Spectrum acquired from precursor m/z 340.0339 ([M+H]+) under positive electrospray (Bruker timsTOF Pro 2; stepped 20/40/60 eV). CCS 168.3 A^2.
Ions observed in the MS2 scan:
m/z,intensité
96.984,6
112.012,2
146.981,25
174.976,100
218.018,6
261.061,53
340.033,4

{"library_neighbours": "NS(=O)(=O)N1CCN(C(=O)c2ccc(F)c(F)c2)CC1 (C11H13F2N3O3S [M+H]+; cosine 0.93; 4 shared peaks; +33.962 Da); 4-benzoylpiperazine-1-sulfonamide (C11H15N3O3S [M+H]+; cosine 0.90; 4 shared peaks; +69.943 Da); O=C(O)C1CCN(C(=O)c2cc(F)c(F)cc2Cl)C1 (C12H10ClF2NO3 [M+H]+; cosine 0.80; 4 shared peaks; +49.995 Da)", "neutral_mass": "339.0256", "candidate_formulas": "C9H17ClF2NO4PS (-1.8 ppm), C16H9ClF3NO2 (-2.3 ppm), C11H12ClF2N3O3S (+3.0 ppm), C7H16F2N3O4PS2 (-6.4 ppm); 109 CHNOPSFCl formulas within 10 ppm", "formula": "C11H12ClF2N3O3S", "fragments": "261.061 C11H12ClF2N2O+; 174.976 C7H2ClF2O+; 146.981 C6H2ClF2+", "smiles": "NS(=O)(=O)N1CCN(C(=O)c2cc(F)c(Cl)cc2F)CC1"}
